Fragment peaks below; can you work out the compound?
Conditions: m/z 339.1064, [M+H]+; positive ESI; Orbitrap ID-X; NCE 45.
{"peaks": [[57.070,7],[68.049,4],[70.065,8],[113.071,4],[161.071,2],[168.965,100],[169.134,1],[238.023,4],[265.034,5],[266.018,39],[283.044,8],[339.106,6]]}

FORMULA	C16H23BrN2O
SMILES	C1C(C(=O)NC(C)(C)C)CCN1Cc1ccccc1Br
